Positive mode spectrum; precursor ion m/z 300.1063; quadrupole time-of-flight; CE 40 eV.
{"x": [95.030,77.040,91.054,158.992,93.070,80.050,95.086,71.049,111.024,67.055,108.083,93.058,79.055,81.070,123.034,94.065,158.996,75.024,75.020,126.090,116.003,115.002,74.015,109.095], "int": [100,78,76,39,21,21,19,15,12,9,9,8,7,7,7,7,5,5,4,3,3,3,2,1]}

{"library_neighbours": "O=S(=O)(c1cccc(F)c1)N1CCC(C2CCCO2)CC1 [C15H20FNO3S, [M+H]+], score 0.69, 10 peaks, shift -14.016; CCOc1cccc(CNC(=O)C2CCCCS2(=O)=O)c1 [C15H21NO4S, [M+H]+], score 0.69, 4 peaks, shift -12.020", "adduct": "[M+H]+", "candidate_formulas": "C11H23Cl2N3S (+0.2 ppm), C14H18FNO3S (-0.4 ppm), C7H18FN7OS2 (-2.7 ppm), C14H21NO2S2 (-7.8 ppm); 35 CHNOPSFCl formulas within 10 ppm", "formula": "C14H18FNO3S", "fragments": "158.992 C6H4FO2S+, 95.086 C7H11+, 95.030 C6H4F+, 93.070 C7H9+, 91.054 C7H7+", "smiles": "O=S(=O)(NC1CC(OC)C12CCC2)c1ccccc1F", "name": "2-fluoro-N-{3-methoxyspiro[3.3]heptan-1-yl}benzene-1-sulfonamide"}
